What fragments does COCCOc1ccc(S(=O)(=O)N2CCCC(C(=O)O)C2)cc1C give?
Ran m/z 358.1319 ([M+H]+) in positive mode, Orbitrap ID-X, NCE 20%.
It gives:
+++ (above 30% of base peak):
229.0531, 312.1265
++ (5-30%):
84.0807, 112.0757, 260.1645, 340.1212, 358.1316
+ (below 5%):
59.0492, 82.0651
